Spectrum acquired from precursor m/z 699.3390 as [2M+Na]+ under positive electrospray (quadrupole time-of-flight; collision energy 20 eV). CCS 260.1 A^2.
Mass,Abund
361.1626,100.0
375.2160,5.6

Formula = C19H22N4O2
